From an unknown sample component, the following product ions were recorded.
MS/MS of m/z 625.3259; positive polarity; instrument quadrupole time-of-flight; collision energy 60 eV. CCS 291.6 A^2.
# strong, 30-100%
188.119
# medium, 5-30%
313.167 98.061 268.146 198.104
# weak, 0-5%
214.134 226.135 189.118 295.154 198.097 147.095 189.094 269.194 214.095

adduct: [2M+H]+
neutral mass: 312.1586
precursor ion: C34H41N8O4+
fragments: 313.167 C17H21N4O2+; 268.146 C16H18N3O+; 226.135 C14H16N3+; 214.134 C13H16N3+; 198.104 C12H12N3+; 188.119 C11H14N3+; 98.061 C5H8NO+
formula: C17H20N4O2
rdbe: 10
groups: amide, lactam, benzene ring, pyrazole
smiles: Cc1ccc(-n2nc(NC(=O)C3CCCC(=O)N3)cc2C)cc1
